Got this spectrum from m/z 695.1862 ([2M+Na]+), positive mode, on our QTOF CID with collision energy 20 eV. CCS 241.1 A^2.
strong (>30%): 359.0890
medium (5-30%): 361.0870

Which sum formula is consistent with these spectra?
C15H17ClN4O3
